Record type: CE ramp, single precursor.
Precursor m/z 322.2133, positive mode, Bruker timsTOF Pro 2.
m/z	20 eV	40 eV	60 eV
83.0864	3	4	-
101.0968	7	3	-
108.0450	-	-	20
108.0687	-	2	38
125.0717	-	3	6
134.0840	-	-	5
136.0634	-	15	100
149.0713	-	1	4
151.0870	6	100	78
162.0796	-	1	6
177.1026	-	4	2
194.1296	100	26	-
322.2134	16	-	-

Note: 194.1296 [C10H16N3O+] is the top peak at low CE, replaced by 136.0634 [C7H8N2O+] once the energy is high.
Question: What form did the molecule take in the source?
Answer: [M+H]+
Question: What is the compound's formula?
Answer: C17H27N3O3
Question: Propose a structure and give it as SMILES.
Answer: CCC(CC)(CO)C(=O)N1CCN(c2ccc(OC)cn2)CC1
Question: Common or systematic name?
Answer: 2-ethyl-2-(hydroxymethyl)-1-[4-(5-methoxypyridin-2-yl)piperazin-1-yl]butan-1-one
